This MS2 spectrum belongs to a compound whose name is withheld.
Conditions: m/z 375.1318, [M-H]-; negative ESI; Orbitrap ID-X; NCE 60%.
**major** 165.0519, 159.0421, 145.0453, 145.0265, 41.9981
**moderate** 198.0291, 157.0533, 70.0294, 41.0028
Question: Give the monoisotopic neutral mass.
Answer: 376.1399
Question: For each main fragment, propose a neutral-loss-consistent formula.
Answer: 159.0421 C8H6F3-, 145.0453 C10H6F-, 41.9981 CNO-
Question: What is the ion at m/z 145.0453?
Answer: C10H6F-
Question: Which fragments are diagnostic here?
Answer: 41.9981 = cyanate
Question: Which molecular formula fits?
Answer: C20H19F3N2O2
Question: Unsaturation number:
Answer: 11
Question: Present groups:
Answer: amide, benzene ring, trifluoromethyl
Question: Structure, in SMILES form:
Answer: CNC(=O)C(NC(=O)C1CC1c1ccc(C(F)(F)F)cc1)c1ccccc1
